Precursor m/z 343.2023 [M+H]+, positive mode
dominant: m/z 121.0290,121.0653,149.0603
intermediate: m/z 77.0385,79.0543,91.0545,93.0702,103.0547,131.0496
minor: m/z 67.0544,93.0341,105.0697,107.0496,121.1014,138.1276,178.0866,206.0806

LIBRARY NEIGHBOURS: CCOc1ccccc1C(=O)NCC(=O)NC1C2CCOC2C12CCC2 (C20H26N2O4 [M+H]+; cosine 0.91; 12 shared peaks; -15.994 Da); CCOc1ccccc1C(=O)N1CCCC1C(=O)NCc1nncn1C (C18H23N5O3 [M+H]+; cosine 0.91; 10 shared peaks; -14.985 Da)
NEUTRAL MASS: 342.1943
FORMULA: C20H26N2O3
FRAGMENTS: 149.0603 C9H9O2+; 121.0653 C8H9O+; 121.0290 C7H5O2+
SMILES: CCOc1ccccc1C(=O)NCC(=O)N1CC2(CCC2)C1C1CC1
INSTRUMENT: Bruker timsTOF Pro 2
COLLISION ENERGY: 40 eV
CCS: 186.2
